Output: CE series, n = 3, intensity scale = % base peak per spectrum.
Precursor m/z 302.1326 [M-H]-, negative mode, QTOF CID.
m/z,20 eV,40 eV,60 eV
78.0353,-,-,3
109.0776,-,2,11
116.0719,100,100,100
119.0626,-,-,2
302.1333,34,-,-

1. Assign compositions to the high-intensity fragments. 116.0719 C5H10NO2-; 109.0776 C6H9N2-
2. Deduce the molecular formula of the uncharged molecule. C13H19F2N3O3
3. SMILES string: Cc1nn(C(F)F)c(C)c1CC(=O)NC(C(=O)O)C(C)C
